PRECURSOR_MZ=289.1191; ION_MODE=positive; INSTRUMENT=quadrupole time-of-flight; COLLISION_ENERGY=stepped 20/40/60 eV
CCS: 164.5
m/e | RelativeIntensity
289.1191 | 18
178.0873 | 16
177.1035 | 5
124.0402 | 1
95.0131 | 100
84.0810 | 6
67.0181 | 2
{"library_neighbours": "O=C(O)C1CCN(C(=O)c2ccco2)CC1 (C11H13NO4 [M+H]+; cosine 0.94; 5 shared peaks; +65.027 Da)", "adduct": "[M+H]+", "formula": "C15H16N2O4", "fragments": "178.0873 C10H12NO2+; 177.1035 C10H13N2O+; 95.0131 C5H3O2+; 84.0810 C5H10N+", "smiles": "O=C(NC1CCN(C(=O)c2ccoc2)CC1)c1ccoc1"}
